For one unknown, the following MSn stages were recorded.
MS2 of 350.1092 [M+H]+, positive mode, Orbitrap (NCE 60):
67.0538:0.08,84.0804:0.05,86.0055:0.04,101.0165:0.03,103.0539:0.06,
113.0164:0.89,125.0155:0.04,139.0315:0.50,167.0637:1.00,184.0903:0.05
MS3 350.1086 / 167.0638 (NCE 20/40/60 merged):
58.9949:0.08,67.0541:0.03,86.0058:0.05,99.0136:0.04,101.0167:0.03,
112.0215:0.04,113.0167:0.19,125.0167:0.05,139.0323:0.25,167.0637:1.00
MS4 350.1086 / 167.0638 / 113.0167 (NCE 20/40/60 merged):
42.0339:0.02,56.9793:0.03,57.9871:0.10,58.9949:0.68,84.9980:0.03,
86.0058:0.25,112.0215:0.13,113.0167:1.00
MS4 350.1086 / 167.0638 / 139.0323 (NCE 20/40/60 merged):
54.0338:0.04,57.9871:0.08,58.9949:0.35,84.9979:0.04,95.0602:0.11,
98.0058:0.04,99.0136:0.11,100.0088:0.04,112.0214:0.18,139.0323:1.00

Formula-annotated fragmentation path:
C17H21ClN3OS+, minus C9H10ClNO gives C8H11N2S+, minus C4H6 gives C4H5N2S+
C17H21ClN3OS+, minus C9H10ClNO gives C8H11N2S+, minus C2H4 gives C6H7N2S+
Formula	C17H20ClN3OS
Smiles	C(NC(=O)CCc1cccc(Cl)c1)C1CCCN1c1nccs1
